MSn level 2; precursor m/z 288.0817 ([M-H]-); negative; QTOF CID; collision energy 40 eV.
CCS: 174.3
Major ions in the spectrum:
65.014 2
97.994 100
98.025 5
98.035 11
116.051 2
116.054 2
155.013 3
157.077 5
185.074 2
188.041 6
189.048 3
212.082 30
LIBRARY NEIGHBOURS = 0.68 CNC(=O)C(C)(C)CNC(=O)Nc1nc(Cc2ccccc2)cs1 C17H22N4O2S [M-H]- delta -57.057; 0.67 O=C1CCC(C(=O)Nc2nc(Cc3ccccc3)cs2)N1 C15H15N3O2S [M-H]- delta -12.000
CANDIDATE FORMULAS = C14H15N3O2S (+1.7 ppm), C12H20NO3PS (-4.1 ppm), C9H15F4N3OS (+6.2 ppm); 41 CHNOPSFCl formulas within 10 ppm
FORMULA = C14H15N3O2S
SMILES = CC(=O)NCC(=O)Nc1nc(Cc2ccccc2)cs1
